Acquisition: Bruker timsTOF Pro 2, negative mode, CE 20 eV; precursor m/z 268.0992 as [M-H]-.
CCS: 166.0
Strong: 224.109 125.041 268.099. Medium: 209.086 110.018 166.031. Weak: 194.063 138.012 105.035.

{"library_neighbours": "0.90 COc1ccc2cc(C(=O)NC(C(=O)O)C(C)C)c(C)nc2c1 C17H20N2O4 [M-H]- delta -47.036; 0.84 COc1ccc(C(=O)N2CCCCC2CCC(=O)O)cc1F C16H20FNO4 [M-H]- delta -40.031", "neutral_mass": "269.1063", "formula": "C13H16FNO4", "smiles": "COc1ccc(C(=O)NC(C(=O)O)C(C)C)cc1F"}
